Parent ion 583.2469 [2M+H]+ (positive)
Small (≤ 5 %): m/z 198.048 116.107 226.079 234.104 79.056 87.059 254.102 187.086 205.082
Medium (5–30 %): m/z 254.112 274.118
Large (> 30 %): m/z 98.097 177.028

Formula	C12H16F3N3O2
Fragments	226.079 C10H10F2N3O+, 116.107 C6H14NO+, 98.097 C6H12N+
Smiles	Cc1[nH]nc(C(F)(F)F)c1C(=O)N1CCCC(C)(O)C1
Name	3-methyl-1-[5-methyl-3-(trifluoromethyl)-1H-pyrazole-4-carbonyl]piperidin-3-ol
Instrument	Bruker timsTOF Pro 2
Collision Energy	60 eV
Ccs	219.2
